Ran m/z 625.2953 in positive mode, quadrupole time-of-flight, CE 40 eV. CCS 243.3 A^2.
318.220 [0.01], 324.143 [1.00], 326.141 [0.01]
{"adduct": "[2M+Na]+", "formula": "C14H23NO6", "precursor_ion": "C28H46N2NaO12+", "fragments": "324.143 C14H23NNaO6+"}
